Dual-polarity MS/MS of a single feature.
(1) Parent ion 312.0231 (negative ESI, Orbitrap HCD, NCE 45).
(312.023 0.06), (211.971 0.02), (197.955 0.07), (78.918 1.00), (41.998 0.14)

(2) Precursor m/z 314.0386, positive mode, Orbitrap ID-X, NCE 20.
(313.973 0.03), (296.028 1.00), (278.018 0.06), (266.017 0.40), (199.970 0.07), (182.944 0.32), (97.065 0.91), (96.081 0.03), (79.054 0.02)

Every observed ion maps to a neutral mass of 313.0304 from 312.0231 as [M-H]-; 313.0313 from 314.0386 as [M+H]+.
Assigned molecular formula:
C13H16BrNO3
Fragment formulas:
from the [M+H]+ precursor, 296.028 C13H15BrNO2+, 266.017 C12H13BrNO+, 199.970 C7H7BrNO+, 182.944 C7H4BrO+, 97.065 C6H9O+
Can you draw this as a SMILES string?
O=C(NCC1(O)CCOCC1)c1cccc(Br)c1
